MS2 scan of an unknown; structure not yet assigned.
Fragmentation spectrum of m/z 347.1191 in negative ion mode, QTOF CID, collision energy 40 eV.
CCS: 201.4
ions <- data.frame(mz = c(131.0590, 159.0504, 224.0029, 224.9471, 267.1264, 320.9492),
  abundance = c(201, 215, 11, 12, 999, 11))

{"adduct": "[M-H]-", "neutral_mass": "348.1256", "formula": "C16H20N4O3S", "rdbe": "9", "groups": "amide, aniline nitrogen, sulfonamide, benzene ring, pyrazole", "smiles": "Cn1cc(CCC(=O)Nc2cccc3c2CCN3S(C)(=O)=O)cn1", "name": "N-(1-methanesulfonyl-2,3-dihydro-1H-indol-4-yl)-3-(1-methyl-1H-pyrazol-4-yl)propanamide"}
